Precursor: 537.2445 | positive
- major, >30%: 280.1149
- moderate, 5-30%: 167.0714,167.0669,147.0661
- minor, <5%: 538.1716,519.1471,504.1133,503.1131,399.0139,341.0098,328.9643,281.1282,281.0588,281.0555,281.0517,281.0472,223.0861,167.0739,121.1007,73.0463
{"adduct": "[2M+Na]+", "formula": "C12H19NO5", "fragments": "280.1149 C12H19NNaO5+, 167.0714 C9H11O3+", "rdbe": "4", "smiles": "C1OCCN(C(=O)CCC2CCCO2)C1C(=O)O", "instrument": "Bruker timsTOF Pro 2", "collision_energy": "stepped 20/40/60 eV", "ccs": "216.2"}
